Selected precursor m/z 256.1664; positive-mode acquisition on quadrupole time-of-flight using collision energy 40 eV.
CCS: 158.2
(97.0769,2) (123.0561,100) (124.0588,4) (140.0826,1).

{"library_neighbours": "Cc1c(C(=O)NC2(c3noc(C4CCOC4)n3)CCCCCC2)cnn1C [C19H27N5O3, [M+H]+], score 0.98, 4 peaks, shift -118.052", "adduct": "[M+H]+", "formula": "C12H21N3O3", "fragments": "123.0561 C6H7N2O+", "smiles": "COCC(C)(CCO)NC(=O)c1cnn(C)c1C"}
